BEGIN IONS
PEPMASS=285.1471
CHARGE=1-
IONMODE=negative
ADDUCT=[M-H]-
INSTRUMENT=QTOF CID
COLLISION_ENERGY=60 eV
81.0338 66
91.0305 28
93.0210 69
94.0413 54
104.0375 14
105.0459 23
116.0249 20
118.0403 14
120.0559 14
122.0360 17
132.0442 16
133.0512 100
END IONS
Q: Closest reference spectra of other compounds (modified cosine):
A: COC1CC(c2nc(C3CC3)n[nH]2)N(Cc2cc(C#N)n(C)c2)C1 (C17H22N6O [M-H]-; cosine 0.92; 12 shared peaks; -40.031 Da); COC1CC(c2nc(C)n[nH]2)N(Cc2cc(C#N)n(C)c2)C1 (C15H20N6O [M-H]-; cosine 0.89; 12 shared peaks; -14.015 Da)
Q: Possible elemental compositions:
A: C14H18N6O (+0.6 ppm), C11H19FN6O2 (-3.4 ppm), C19H20F2 (+3.7 ppm), C13H22F4O2 (-4.3 ppm), C8H20F2N6O3 (-7.4 ppm); 19 CHNOPSFCl formulas within 10 ppm
Q: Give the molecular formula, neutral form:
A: C14H18N6O
Q: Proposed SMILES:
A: COC1CC(c2ncn[nH]2)N(Cc2cc(C#N)n(C)c2)C1
